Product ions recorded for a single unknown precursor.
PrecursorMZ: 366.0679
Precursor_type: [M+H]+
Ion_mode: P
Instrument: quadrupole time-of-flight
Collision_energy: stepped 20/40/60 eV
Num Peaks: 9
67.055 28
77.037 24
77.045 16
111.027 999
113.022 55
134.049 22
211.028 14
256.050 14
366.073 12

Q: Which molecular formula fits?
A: C16H16ClN3O3S
Q: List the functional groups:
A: amide, benzene ring, thiophene, aryl chloride
Q: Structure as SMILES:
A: CC(=O)Nc1ccc(NC(=O)C(=O)NC(C)c2cccs2)cc1Cl
Q: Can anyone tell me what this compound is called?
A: N'-(3-chloro-4-acetamidophenyl)-N-[1-(thiophen-2-yl)ethyl]ethanediamide
